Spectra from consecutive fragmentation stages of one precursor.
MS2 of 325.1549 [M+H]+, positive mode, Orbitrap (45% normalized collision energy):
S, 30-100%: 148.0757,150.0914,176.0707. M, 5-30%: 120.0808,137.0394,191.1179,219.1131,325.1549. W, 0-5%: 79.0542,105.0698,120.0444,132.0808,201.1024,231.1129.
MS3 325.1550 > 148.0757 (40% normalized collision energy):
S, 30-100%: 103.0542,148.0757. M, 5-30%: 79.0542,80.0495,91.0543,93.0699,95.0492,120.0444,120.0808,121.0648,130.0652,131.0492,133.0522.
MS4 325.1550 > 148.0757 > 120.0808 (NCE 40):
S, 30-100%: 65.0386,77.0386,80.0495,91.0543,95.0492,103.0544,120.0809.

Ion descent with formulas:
C19H21N2O3+ -(C10H11NO2)-> C9H10NO+ -(CO)-> C8H10N+
FORMULA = C19H20N2O3
SMILES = O=C(c1cc(=O)[nH]c2c1CCCC2)N1CCOc2ccccc2C1
